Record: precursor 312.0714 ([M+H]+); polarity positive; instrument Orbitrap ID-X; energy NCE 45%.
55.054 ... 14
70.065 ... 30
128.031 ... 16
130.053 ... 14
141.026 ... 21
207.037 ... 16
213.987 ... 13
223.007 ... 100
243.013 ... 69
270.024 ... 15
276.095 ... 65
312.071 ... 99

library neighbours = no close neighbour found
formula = C14H12ClF2N3O
fragments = 276.095 C14H12F2N3O+, 243.013 C10H6ClF2N2O+, 223.007 C10H5ClFN2O+
smiles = n1(-c2ccc(F)cc2F)ncc(N2CCCC2)c(Cl)c1=O
